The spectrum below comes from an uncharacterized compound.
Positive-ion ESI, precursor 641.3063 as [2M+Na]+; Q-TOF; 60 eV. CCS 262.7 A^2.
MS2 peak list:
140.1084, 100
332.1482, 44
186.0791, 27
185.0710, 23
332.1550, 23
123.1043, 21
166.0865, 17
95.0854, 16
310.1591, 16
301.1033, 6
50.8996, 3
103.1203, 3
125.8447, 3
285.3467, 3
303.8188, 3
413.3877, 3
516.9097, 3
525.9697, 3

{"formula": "C17H19N5O", "groups": "amide, benzene ring, pyrazole", "smiles": "n1c(C(=O)Nc2cnn(CCC)c2)cc(C)n1-c1ccccc1"}
